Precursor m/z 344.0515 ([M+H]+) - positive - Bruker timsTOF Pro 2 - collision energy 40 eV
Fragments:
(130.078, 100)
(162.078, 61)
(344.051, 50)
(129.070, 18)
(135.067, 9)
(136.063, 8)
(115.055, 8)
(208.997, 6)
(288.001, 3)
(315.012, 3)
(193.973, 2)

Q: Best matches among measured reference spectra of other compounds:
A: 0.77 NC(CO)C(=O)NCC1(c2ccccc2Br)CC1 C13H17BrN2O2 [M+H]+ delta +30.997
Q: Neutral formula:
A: C15H14BrN5
Q: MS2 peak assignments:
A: 208.997 C10H10Br+; 162.078 C7H8N5+; 136.063 C5H6N5+; 130.078 C10H10+; 129.070 C10H9+; 115.055 C9H7+
Q: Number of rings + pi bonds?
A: 11
Q: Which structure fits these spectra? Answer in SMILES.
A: c1c(Br)ccc2c1CN(c1ncnc3[nH]ncc13)C(C)C2
